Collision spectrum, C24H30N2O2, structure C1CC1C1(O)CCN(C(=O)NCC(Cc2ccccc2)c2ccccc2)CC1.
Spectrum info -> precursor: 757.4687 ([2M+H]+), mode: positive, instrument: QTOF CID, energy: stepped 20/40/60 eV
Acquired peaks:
tall [> 30 %]: m/z 361.230 [C24H29N2O+] / 379.238 [C24H31N2O2+]
medium [5–30 %]: m/z 124.112 [C8H14N+] / 267.149 [C17H19N2O+]
short [≤ 5 %]: m/z 95.086 [C7H11+] / 150.092 [C9H12NO+]
CCS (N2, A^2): 271.6
